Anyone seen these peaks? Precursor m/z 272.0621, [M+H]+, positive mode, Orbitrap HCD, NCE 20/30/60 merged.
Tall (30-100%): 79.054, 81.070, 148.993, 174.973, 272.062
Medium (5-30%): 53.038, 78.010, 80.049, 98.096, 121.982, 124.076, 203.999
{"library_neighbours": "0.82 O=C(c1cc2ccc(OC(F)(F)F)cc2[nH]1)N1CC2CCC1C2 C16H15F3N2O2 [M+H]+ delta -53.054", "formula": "C11H14ClN3OS", "fragments": "174.973 C5H4ClN2OS+; 81.070 C6H9+; 79.054 C6H7+", "smiles": "Cc1nsc(NC(=O)N2CC3CCCC32)c1Cl"}
